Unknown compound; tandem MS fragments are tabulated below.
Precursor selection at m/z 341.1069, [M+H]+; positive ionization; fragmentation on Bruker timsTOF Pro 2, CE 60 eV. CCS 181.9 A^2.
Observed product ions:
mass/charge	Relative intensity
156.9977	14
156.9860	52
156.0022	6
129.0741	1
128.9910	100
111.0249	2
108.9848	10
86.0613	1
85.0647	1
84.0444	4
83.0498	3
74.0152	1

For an [M+H]+ ion, the uncharged species has mass 341.1069 - 1.0073 = 340.0996 Da.
Elemental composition C16H18ClFN2O3 (+1.8 ppm, RDBE 8), picked from 89 formulas within 10 ppm.
Diagnostic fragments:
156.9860 C7H3ClFO+, loss of C9H16N2O2
156.0022 C7H4ClFN+, loss of C9H15NO3
128.9910 C6H3ClF+, loss of C10H16N2O3
84.0444 C4H6NO+, loss of C12H13ClFNO2
Our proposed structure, O=C(NC1CCN(C2CCOCC2)C1=O)c1cc(F)cc(Cl)c1, matches the formula C16H18ClFN2O3.
